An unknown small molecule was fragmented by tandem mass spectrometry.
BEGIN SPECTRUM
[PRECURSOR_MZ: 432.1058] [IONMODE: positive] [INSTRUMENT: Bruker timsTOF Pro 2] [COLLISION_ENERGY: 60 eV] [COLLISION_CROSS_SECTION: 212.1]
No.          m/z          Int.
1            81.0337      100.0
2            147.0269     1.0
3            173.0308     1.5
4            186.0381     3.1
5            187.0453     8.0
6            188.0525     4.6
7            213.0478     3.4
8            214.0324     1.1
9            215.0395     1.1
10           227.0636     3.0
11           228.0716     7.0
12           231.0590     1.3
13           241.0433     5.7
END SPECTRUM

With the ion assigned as [M+H]+, the free molecule has mass 432.1058 - 1.0073 = 431.0985.
247 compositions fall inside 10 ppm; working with C20H21N3O4S2 (+2.7 ppm; RDBE 12).
Breaking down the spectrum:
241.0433 C13H9N2OS+, loss of C7H13NO3S
213.0478 C12H9N2S+, loss of C8H13NO4S
188.0525 C11H10NS+, loss of C9H12N2O4S
186.0381 C11H8NS+, loss of C9H14N2O4S
81.0337 C5H5O+, loss of C15H17N3O3S2
Substructures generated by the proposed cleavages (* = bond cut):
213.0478 *c1nc(-c2ccc3c(c2)CC(C)N3*)cs1
81.0337 *Cc1ccco1
These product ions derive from CC1Cc2cc(-c3csc(CC(=O)NCc4ccco4)n3)ccc2N1S(C)(=O)=O, molecular formula C20H21N3O4S2.
